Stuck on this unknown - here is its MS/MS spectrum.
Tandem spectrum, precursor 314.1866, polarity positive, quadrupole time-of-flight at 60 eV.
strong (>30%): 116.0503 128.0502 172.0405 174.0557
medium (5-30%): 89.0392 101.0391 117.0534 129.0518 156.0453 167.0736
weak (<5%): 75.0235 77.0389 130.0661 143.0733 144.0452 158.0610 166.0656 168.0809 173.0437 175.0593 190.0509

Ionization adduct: [M+H]+. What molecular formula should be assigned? C18H23N3O2. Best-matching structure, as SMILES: c12ccccc1nc(OCCC)c(C(=O)N1CCCNCC1)c2.
